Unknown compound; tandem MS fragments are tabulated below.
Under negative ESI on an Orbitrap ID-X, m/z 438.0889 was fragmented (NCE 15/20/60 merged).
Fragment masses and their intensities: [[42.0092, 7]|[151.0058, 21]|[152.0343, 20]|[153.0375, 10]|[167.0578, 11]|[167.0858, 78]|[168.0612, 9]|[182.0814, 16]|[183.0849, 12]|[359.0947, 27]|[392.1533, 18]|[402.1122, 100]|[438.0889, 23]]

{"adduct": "[M+Cl]-", "neutral_mass": "403.1200", "precursor_ion": "C22H18Cl2N5O-", "fragments": "402.1122 C22H17ClN5O-, 167.0858 C13H11-", "neutral_losses": "ClH (hydrogen chloride) to 402.1122", "formula": "C22H18ClN5O", "rdbe": "16", "groups": "amide, benzene ring, aryl chloride", "smiles": "O=C(NCc1nnnn1-c1ccc(Cl)cc1)C(c1ccccc1)c1ccccc1"}
